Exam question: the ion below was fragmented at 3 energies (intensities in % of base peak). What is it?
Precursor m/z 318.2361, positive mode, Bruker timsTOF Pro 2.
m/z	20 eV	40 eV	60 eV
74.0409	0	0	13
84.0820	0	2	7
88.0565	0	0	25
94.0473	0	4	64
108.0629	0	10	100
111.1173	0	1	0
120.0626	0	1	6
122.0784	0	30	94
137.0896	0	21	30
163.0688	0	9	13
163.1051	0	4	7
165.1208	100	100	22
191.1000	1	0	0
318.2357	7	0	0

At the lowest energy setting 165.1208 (C7H15F2N2+) is the base peak; at the highest, 108.0629 (C4H8F2N+) is.
Adduct	[M+H]+
Fragments	165.1208 C7H15F2N2+, 163.0688 C6H9F2N2O+, 137.0896 C5H11F2N2+, 122.0784 C5H10F2N+, 108.0629 C4H8F2N+, 94.0473 C3H6F2N+, 88.0565 C4H7FN+, 74.0409 C3H5FN+
Formula	C16H29F2N3O
Smiles	C1CCC(NC(=O)N2CCCN(CC(F)F)CC2)C(C)(C)C1
Name	4-(2,2-difluoroethyl)-N-(2,2-dimethylcyclohexyl)-1,4-diazepane-1-carboxamide
